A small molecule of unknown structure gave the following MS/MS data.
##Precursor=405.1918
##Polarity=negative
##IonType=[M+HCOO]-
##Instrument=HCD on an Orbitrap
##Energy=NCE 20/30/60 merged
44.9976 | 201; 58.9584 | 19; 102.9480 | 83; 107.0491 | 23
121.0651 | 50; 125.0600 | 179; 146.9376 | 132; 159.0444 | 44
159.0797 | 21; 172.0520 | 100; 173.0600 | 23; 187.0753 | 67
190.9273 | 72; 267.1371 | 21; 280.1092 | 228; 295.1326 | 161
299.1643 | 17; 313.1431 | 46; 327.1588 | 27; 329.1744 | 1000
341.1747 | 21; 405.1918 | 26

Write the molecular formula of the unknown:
C21H28O5
Resolved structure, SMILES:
CC12C=CC(=O)C=C1CCC1C2C(O)CC2(C)C1CCC2(O)C(=O)CO
Molecule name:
prednisolone
